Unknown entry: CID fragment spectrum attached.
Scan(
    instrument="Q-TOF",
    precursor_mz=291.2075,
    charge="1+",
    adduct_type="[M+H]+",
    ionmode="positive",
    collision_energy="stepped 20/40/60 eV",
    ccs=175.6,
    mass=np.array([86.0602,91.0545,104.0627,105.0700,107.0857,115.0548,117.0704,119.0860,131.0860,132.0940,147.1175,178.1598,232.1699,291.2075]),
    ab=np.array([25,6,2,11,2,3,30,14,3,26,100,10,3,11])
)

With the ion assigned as [M+H]+, the free molecule has mass 291.2075 - 1.0073 = 290.2002.
Mass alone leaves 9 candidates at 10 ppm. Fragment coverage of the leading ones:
C17H26N2O2 +2.7 ppm, 100%
C10H23FN8O +8.1 ppm, 72%
C12H24F2N6 -9.7 ppm, 17%
Of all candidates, C17H26N2O2 explains the product ions best (+2.7 ppm, RDBE 6).
Annotated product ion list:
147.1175 C11H15+, loss of C6H12N2O2
132.0940 C10H12+, loss of C7H15N2O2
119.0860 C9H11+, loss of C8H16N2O2
117.0704 C9H9+, loss of C8H18N2O2
86.0602 C4H8NO+, loss of C13H19NO
Substructure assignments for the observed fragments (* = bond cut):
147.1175 *Cc1ccc(C(C)(C)C)cc1
132.0940 *c1ccc(C(C)(C)C)cc1
86.0602 *C1COCCN1
The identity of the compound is CN(Cc1ccc(C(C)(C)C)cc1)C(=O)C1COCCN1, formula C17H26N2O2.
Some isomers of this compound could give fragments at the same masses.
